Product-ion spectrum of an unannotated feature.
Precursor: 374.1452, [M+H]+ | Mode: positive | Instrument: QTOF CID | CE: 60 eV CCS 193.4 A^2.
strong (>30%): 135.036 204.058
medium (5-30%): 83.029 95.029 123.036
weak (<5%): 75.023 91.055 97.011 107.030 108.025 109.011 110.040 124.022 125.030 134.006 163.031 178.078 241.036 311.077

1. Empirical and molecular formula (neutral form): C18H20FN5OS
2. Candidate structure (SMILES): c1csc(C(CNC(=O)c2nc(C)n(-c3ccc(F)cc3)n2)N(C)C)c1
